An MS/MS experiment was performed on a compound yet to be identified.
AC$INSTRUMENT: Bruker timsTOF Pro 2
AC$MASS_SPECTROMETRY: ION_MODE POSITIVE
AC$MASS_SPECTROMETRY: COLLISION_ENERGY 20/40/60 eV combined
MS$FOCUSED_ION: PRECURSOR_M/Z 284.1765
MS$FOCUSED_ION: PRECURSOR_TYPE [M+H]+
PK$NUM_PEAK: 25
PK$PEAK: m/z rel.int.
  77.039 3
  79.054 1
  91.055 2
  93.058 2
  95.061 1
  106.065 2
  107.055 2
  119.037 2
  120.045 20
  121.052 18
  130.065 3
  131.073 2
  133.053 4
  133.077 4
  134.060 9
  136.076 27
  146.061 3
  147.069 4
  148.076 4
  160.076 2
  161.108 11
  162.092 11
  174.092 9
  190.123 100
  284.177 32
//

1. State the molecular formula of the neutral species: C17H21N3O
2. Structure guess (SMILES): c1(OC)ccccc1N1CCC(Nc2ccccn2)CC1
